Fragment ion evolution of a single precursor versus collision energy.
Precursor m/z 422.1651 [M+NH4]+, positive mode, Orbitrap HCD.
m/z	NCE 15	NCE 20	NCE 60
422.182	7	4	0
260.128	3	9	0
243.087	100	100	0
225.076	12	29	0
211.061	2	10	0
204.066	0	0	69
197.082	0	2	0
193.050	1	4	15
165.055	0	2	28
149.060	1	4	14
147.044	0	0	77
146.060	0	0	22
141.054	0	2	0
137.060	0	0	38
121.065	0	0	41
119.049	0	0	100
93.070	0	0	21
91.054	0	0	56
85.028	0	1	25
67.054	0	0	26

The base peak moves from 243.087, C11H15O6+, at the lowest energy to 119.049, C8H7O+, at the highest.
{"formula": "C17H24O11", "np_class": "Terpenoids / Monoterpenoids", "smiles": "COC(=O)C1=COC(OC2OC(CO)C(O)C(O)C2O)C2C(C(=O)O)CCC12", "name": "11-Methylforsythide"}
